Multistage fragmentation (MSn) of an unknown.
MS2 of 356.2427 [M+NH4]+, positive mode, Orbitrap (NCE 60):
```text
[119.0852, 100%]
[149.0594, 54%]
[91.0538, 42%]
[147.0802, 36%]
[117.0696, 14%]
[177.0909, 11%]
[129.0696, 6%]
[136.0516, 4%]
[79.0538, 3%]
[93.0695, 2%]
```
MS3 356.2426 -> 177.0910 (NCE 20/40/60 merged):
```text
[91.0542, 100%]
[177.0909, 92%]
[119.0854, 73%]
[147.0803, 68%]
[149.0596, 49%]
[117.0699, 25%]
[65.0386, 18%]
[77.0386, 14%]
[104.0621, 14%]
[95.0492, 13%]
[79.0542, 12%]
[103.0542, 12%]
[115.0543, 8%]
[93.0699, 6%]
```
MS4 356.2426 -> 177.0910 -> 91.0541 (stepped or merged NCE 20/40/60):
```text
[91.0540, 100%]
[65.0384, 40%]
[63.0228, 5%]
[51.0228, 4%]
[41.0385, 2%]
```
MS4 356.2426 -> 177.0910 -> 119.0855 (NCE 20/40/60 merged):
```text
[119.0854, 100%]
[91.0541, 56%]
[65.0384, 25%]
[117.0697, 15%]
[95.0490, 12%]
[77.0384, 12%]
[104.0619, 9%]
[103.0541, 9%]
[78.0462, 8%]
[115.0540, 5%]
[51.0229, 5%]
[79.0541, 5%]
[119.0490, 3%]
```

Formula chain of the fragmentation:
C19H34NO5+ -(C8H21NO3)-> C11H13O2+ -(C4H6O2)-> C7H7+
C19H34NO5+ -(C8H21NO3)-> C11H13O2+ -(C2H2O2)-> C9H11+
formula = C19H30O5
smiles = CCCCOCCOCCOCc1cc2c(cc1CCC)OCO2
name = Piperonyl butoxide
